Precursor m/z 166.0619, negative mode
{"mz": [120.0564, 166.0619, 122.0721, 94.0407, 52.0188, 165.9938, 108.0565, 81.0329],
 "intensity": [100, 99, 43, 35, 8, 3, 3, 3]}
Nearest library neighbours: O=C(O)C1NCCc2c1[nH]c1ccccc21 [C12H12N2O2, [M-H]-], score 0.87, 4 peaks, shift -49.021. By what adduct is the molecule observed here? [M-H]-. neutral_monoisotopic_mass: 167.0695. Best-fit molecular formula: C7H9N3O2. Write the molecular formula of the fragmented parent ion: C7H8N3O2-. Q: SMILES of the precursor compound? O=C(O)C1CCCc2ncnn21. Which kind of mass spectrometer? Orbitrap ID-X. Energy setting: NCE 20.
